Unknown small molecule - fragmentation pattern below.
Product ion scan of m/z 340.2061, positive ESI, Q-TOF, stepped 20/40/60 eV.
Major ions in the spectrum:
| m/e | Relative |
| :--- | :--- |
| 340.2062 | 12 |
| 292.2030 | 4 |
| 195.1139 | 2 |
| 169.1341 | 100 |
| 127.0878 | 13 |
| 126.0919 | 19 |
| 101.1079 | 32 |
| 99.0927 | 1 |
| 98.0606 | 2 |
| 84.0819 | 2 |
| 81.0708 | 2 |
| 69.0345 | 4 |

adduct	[M+H]+
neutral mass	339.1980
precursor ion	C17H30N3O2S+
formula	C17H29N3O2S
groups	amide, urea, thioether
smiles	C1CC1C(=O)N1CCCN(C(=O)NC2CCCC(SC)C2)CC1
